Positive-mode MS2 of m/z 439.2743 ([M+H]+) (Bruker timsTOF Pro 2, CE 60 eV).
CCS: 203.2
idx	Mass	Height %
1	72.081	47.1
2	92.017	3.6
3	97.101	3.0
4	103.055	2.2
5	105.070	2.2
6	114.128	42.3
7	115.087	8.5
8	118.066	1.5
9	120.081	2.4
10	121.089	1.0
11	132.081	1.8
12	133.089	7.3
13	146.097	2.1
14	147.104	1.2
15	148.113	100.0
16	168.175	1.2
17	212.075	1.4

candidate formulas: C22H38N4O3S (+1.3 ppm), C15H32F6N8 (+3.7 ppm), C28H39O2P (-4.0 ppm), C15H35FN10O2S (+4.8 ppm); 65 CHNOPSFCl formulas within 10 ppm
formula: C22H38N4O3S
precursor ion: C22H39N4O3S+
rdbe: 6
smiles: N(C(=O)NCC(C)(C)N1CC(C)CC(C)C1)C(C)c1ccc(S(=O)(=O)N(C)C)cc1
